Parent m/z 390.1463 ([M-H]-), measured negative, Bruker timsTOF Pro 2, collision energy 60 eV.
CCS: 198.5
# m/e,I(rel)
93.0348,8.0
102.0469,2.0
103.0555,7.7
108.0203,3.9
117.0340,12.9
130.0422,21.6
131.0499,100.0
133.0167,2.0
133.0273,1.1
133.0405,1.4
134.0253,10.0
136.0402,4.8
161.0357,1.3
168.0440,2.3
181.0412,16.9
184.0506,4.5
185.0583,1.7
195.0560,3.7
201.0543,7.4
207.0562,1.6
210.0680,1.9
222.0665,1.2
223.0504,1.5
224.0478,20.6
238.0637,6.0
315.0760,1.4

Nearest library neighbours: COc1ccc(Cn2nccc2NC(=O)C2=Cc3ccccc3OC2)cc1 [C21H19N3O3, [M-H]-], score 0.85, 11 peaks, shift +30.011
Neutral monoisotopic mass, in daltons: 391.1532
Formula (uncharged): C22H21N3O4
Q: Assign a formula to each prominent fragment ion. 238.0637 C13H8N3O2-; 224.0478 C12H6N3O2-; 181.0412 C11H5N2O-; 131.0499 C9H7O-; 130.0422 C7H4N3-; 117.0340 C8H5O-; 103.0555 C8H7-; 93.0348 C6H5O-
Functional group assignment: amide, methoxy, benzene ring, pyrazole
Structural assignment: COc1cccc(Cn2nccc2NC(=O)C2=Cc3ccccc3OC2)c1OC
